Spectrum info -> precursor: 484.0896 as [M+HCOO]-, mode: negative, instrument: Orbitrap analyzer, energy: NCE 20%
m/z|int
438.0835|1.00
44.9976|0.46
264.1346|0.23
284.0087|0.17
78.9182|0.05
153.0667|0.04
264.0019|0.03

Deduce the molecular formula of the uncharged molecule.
C19H23BrFN3O3
Are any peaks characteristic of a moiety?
78.9182 = bromide
Structural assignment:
CC1CCNC(=O)C1NC(=O)C1CCCCN1C(=O)c1ccc(Br)c(F)c1
